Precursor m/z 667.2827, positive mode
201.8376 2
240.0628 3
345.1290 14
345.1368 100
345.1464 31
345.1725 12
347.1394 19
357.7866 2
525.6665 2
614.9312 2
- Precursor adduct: [2M+Na]+
- MONOISOTOPIC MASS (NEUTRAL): 322.1481
- Determine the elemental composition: C20H19FN2O
- Instrument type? Bruker timsTOF Pro 2
- CE: 20/40/60 eV combined
- Collision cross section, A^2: 243.6
